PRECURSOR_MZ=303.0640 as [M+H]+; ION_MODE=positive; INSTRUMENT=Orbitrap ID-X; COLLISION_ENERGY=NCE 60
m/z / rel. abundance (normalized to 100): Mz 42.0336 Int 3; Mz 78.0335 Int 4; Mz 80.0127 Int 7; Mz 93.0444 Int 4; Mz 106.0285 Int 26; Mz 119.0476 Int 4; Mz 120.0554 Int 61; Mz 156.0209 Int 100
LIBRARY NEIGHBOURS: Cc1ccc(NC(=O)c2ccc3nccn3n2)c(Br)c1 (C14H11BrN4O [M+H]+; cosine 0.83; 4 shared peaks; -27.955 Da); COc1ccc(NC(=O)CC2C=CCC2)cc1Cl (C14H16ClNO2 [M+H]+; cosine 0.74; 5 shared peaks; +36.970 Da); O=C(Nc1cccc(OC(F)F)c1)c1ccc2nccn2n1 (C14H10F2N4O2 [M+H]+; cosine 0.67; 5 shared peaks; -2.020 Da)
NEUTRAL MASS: 302.0571
FORMULA: C14H11ClN4O2
FRAGMENTS: 156.0209 C7H7ClNO+, 120.0554 C6H6N3+, 119.0476 C6H5N3+, 106.0285 C6H4NO+
SMILES: COc1ccc(NC(=O)c2ccc3nccn3n2)cc1Cl
